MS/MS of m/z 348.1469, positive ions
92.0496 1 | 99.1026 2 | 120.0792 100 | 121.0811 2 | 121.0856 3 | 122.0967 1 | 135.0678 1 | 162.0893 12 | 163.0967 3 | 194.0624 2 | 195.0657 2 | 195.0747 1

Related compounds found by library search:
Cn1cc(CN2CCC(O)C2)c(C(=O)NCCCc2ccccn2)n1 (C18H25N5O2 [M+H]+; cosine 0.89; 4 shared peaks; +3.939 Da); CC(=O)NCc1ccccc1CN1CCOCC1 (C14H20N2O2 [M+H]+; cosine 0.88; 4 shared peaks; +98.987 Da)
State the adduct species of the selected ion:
[M+Na]+
Formula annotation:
C14H23N5O2S
Main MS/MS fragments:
162.0893 C8H13NNaO+, 120.0792 C6H11NNa+
Known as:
1-(3-methylpiperidin-1-yl)-2-{[1-(oxan-4-yl)-1H-1,2,3,4-tetrazol-5-yl]sulfanyl}ethan-1-one
Connectivity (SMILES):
CC1CCCN(C(=O)CSc2nnnn2C2CCOCC2)C1
MS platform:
Bruker timsTOF Pro 2
Which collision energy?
40 eV
Collision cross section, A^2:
188.5
